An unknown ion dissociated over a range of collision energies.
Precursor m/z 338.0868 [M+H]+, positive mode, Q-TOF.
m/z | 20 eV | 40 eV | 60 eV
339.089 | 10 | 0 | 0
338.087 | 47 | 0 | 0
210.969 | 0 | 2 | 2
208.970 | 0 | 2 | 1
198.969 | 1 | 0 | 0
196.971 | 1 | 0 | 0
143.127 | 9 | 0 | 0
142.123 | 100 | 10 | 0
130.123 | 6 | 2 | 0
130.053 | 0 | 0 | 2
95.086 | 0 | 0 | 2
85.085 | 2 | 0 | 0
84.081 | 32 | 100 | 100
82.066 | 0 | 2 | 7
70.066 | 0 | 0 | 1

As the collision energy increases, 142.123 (C8H16NO+) gives way to 84.081 (C5H10N+) as the dominant ion.
For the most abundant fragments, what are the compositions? 142.123 C8H16NO+; 84.081 C5H10N+
MolecularFormula: C15H20BrN3O
What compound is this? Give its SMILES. CC(O)CC1CCCN1Cc1nc2cc(Br)ccc2[nH]1
Compound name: 1-{1-[(5-bromo-1H-1,3-benzodiazol-2-yl)methyl]pyrrolidin-2-yl}propan-2-ol
